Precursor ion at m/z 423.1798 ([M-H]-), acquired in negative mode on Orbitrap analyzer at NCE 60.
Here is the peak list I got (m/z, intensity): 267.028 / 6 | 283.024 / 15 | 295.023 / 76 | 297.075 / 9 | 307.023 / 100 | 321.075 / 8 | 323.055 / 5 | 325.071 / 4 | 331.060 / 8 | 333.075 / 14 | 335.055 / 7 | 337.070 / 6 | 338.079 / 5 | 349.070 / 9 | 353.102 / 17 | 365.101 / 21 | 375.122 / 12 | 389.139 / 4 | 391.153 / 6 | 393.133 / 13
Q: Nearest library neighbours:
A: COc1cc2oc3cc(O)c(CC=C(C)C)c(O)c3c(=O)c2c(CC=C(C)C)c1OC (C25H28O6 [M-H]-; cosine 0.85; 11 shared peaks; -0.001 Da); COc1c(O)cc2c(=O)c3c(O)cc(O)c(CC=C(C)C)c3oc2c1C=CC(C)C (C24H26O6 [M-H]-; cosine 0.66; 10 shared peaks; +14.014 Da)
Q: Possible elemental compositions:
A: C14H21F5N10 (0.0 ppm), C25H28O6 (-3.6 ppm), C16H30FN4O6P (-3.8 ppm); 70 CHNOPSFCl formulas within 5 ppm
Q: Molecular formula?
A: C25H28O6
Q: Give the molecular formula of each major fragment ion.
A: 353.102 C20H17O6-; 333.075 C20H13O5-; 283.024 C15H7O6-
Q: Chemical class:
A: 1-benzopyrans
Q: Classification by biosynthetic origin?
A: Shikimates and Phenylpropanoids; Xanthones; Plant xanthones
Q: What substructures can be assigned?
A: phenol, methoxy, benzene ring, prenyl
Q: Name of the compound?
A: beta-Mangostin
Q: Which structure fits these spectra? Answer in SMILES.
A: COc1cc2oc3cc(O)c(OC)c(CC=C(C)C)c3c(=O)c2c(O)c1CC=C(C)C
Q: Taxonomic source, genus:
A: Garcinia
